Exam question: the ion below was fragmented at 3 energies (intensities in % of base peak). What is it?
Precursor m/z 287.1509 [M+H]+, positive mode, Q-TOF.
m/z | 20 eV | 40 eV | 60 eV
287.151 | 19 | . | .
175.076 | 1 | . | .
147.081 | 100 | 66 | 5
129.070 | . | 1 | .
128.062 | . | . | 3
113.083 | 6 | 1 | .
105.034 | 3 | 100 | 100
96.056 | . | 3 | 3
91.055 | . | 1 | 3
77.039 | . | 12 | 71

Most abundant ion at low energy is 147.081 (C10H11O+); at high energy it is 105.034 (C7H5O+).
- What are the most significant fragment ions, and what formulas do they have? 147.081 C10H11O+, 105.034 C7H5O+, 77.039 C6H5+
- Empirical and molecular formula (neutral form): C15H18N4O2
- Identify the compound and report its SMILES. O=C(NCCc1ncn[nH]1)C1(c2ccccc2)CCCO1
- Any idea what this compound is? 2-phenyl-N-[2-(1H-1,2,4-triazol-5-yl)ethyl]oxolane-2-carboxamide
